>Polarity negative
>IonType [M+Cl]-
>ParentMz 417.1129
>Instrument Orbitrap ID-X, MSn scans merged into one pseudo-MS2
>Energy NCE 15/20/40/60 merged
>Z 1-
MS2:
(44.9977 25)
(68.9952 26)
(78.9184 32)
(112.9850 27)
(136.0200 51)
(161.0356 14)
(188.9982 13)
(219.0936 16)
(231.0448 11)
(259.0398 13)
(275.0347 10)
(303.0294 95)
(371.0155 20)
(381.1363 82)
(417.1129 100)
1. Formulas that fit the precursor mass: C12H20F6N4O3 (-1.2 ppm), C10H25F2N4O7P (+1.6 ppm), C20H19FN4O3 (-1.6 ppm), C11H22N6O9 (-3.5 ppm); 58 CHNOPSFCl formulas within 5 ppm
2. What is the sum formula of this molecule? C20H19FN4O3
3. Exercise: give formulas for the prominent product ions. 381.1363 C20H18FN4O3-; 219.0936 C12H12FN2O-; 136.0200 C7H3FNO-
4. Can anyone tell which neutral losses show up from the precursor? ClH (hydrogen chloride) to 381.1363
5. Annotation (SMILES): c1(C2CCN(C(=O)CNC(=O)c3cccnc3)CC2)noc2cc(F)ccc12
